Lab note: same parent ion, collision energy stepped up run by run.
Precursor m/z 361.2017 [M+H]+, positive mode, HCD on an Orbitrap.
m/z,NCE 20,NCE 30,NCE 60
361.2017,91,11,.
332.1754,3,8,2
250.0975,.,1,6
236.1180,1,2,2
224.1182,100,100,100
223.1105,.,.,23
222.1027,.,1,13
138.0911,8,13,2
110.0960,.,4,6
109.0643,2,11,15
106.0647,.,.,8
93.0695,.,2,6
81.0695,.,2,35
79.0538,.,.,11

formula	C22H24N4O
smiles	Cc1cccn2cc(-c3ccc(NC(=O)C4CC45CCNCC5)cc3)nc12
